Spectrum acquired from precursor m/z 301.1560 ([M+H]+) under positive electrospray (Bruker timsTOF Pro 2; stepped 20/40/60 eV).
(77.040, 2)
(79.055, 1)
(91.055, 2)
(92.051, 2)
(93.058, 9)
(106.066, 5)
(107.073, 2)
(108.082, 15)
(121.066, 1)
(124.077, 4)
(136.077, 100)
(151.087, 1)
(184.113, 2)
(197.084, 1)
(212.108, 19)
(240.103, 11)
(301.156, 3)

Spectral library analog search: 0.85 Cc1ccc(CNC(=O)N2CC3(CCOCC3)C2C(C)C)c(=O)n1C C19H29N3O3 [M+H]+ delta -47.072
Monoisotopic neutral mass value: 300.1474
Provide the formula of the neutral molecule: C17H20N2O3
Which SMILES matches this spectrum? COC(C(=O)NCc1c(C)cc(C)[nH]c1=O)c1ccccc1
